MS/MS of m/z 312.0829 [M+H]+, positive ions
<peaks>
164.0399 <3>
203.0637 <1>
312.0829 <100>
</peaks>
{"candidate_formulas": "C9H13F3N5O2P (-0.9 ppm), C13H17N3O2S2 (-1.9 ppm), C9H17ClF3NO5 (+2.9 ppm), C15H18ClNO2S (+3.0 ppm), C11H8F3N7O (+4.4 ppm); 29 CHNOPSFCl formulas within 5 ppm", "formula": "C13H17N3O2S2", "rdbe": "7", "groups": "sulfonamide; benzene ring; pyrrolidine; thiazole", "smiles": "O=S(C)(=O)N(C)C1CCN(c2nc3ccccc3s2)C1", "instrument": "Orbitrap ID-X", "collision_energy": "NCE 20"}
